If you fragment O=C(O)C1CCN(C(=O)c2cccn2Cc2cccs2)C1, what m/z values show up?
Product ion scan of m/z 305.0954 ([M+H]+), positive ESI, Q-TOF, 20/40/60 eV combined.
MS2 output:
M/Z: 97.0114; 108.0449; 128.0713; 142.0502; 190.0330; 221.0927; 305.0956
Relative: 100; 3; 6; 9; 7; 8; 4
assignment: C5H5S+; C6H6NO+; C6H10NO2+; C6H8NO3+; C10H8NOS+; C11H13N2O3+; C15H17N2O3S+
CCS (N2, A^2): 164.7
